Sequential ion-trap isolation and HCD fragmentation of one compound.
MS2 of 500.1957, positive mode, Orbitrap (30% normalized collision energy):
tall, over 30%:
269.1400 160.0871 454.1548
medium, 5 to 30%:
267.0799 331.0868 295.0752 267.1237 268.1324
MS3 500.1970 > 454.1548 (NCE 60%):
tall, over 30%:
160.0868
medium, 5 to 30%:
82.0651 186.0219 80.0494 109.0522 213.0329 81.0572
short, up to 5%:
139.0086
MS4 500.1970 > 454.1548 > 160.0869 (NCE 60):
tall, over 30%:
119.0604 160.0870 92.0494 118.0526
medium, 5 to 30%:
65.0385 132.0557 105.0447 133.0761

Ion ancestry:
C24H30N5O5S+ -(C2H6O)-> C22H24N5O4S+ -(C13H14N2O4S)-> C9H10N3+
- Which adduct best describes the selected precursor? [M+H]+
- Provide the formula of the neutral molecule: C24H29N5O5S
- Which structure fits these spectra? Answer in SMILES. CCOC(=O)c1c(C)[nH]c(C)c1S(=O)(=O)N1CCC(C(=O)N2CCn3c2nc2ccccc23)CC1
